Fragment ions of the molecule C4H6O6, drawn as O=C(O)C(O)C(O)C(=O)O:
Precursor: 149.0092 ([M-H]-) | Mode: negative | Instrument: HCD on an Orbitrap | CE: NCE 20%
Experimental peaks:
x = np.array([43.019, 44.998, 59.013, 72.993, 75.008, 87.008, 103.003, 105.019, 130.998, 149.009])
intensity = np.array([11, 3, 28, 50, 5, 92, 21, 8, 5, 100])
ann = ["C2H3O-", "CHO2-", "C2H3O2-", "C2HO3-", "C2H3O3-", "C3H3O3-", "C3H3O4-", "C3H5O4-", "C4H3O5-", "C4H5O6-"]
